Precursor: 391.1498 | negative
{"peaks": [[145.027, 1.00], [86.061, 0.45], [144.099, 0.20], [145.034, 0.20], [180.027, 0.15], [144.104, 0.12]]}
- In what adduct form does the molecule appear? [M+HCOO]-
- Formula: C16H21F3N2O3
- Fragment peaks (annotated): 145.027 C7H4F3-, 144.104 C7H14NO2-, 86.061 C4H8NO-
- Seeing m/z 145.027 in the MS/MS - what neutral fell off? C10H18N2O5
- Compound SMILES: CN(CC1(O)CCOCC1)C(=O)NCc1ccc(C(F)(F)F)cc1
- Which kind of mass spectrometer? Bruker timsTOF Pro 2
- Collision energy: 60 eV
- CCS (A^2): 187.1
